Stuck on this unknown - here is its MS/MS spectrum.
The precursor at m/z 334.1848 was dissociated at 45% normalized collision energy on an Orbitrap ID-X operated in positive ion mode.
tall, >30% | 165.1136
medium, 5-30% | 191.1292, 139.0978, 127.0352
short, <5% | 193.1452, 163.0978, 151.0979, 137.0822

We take [M+H]+, so the intact neutral weighs 334.1848 - 1.0073 = 333.1775 Da.
At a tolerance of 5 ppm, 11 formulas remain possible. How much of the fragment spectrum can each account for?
C14H22F3N5O -0.4 ppm, 100%
C17H21F2N5 +3.1 ppm, 100%
C10H24N9O2P -4.6 ppm, 100%
Coverage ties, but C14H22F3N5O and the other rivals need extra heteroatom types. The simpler C17H21F2N5 is right (+3.1 ppm; RDBE 9).
Major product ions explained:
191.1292 C10H15N4+, loss of C7H7F2N
165.1136 C8H13N4+, loss of C9H9F2N
139.0978 C6H11N4+, loss of C11H11F2N
137.0822 C6H9N4+, loss of C11H13F2N
127.0352 C7H5F2+, loss of C10H17N5
Bond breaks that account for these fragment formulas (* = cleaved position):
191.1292 *CCN(CC*)c1nccc(NCC)n1
139.0978 *N(*)c1nccc(NCC)n1
137.0822 *N(*)c1nccc(NCC)n1
127.0352 *Cc1ccc(F)c(F)c1
Everything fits 2-{4-[(3,4-difluorophenyl)methyl]piperazin-1-yl}-N-ethylpyrimidin-4-amine, C17H21F2N5, SMILES CCNc1ccnc(N2CCN(Cc3ccc(F)c(F)c3)CC2)n1.
